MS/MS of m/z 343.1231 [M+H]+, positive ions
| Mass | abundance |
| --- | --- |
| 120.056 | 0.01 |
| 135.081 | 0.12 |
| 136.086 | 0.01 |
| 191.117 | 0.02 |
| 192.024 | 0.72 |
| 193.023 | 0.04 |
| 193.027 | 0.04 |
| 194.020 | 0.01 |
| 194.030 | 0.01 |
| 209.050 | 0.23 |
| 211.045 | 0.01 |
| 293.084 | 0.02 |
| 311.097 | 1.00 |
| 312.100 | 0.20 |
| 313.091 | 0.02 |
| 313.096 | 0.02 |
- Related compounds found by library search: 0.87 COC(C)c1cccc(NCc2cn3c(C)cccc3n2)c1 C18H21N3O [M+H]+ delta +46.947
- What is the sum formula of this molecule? C17H18N4O2S
- Major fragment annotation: 311.097 C16H15N4OS+; 209.050 C8H9N4OS+; 192.024 C8H6N3OS+; 135.081 C9H11O+
- From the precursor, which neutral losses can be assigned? CH4O (methanol) to 311.097
- Which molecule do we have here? N-(2-methoxy-2-phenylethyl)-2-(1-methyl-1H-pyrazol-4-yl)-1,3-thiazole-4-carboxamide
- In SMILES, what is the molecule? COC(CNC(=O)c1csc(-c2cnn(C)c2)n1)c1ccccc1
- MS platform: Bruker timsTOF Pro 2
- Which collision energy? 20 eV
- CCS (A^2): 182.7
